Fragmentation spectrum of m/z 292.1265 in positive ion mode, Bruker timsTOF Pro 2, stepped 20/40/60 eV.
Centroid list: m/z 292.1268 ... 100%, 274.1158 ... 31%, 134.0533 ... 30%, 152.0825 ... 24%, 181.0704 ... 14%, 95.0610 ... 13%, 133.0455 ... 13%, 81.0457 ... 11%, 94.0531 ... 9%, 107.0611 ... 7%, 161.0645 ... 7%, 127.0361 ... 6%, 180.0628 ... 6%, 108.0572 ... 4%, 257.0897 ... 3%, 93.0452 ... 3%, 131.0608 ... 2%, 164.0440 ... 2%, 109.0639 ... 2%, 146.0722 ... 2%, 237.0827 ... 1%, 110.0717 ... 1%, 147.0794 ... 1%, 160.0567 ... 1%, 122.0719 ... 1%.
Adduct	[M+H]+
Formula	C15H15F2N3O
Smiles	OC1CC(c2cc(F)ccc2F)N(Cc2ncccn2)C1
